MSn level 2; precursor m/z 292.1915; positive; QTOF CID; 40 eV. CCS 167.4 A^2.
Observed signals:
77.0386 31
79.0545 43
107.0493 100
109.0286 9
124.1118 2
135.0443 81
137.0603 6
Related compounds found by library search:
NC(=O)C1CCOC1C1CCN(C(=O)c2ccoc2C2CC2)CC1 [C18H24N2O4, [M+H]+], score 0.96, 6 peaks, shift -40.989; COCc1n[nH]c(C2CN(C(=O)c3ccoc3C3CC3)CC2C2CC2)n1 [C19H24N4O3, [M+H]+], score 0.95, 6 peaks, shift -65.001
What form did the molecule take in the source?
[M+H]+
Which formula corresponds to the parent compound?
C17H25NO3
Main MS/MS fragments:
135.0443 C8H7O2+; 109.0286 C6H5O2+; 107.0493 C7H7O+; 79.0545 C6H7+; 77.0386 C6H5+
Which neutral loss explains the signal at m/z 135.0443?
C9H19NO
What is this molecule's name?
1-(2-cyclopropylfuran-3-carbonyl)-3-(2-methoxyethyl)azepane
Deduced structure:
COCCC1CCCCN(C(=O)c2ccoc2C2CC2)C1
